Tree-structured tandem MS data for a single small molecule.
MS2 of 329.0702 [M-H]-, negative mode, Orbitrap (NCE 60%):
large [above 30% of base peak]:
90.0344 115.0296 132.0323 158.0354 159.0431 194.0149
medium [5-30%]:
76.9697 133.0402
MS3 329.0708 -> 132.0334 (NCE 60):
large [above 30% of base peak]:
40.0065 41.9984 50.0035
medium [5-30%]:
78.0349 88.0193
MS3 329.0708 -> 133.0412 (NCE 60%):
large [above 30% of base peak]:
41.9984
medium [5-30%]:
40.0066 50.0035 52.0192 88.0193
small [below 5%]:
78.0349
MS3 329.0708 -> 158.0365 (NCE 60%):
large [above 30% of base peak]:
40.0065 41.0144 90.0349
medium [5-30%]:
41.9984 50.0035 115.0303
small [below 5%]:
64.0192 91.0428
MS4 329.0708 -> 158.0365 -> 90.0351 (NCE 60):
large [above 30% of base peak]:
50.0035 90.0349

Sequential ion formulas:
C15H13N4O3S- -(C7H9NO2S)-> C8H4N3O- -(C2N2O)-> C6H4N-
Formula	C15H14N4O3S
Smiles	CS(=O)(=O)Nc1ccc(-c2nc(Cc3cccnc3)no2)cc1
